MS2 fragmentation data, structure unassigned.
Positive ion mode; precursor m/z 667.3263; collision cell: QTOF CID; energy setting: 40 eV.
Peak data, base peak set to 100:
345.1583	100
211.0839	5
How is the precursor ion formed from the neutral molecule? [2M+Na]+
Formula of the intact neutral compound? C20H22N2O2
In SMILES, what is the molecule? O=C(COc1ccc2c(c1)CCC2)N1CCCC1c1ccccn1
Chemical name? 2-(2,3-dihydro-1H-inden-5-yloxy)-1-[2-(pyridin-2-yl)pyrrolidin-1-yl]ethan-1-one
